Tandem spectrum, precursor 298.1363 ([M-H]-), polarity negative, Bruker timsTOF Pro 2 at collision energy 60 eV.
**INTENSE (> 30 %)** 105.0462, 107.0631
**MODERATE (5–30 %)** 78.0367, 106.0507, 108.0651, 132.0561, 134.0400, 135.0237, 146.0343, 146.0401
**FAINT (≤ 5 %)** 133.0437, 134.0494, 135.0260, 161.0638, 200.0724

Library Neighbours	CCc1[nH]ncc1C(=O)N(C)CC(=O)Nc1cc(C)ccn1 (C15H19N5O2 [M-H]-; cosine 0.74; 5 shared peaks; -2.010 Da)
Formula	C17H18FN3O
Smiles	O=C(NC1(Cc2ccc(F)cc2)CC1)c1n[nH]c2c1CCC2
Name	N-{1-[(4-fluorophenyl)methyl]cyclopropyl}-1H,4H,5H,6H-cyclopenta[c]pyrazole-3-carboxamide
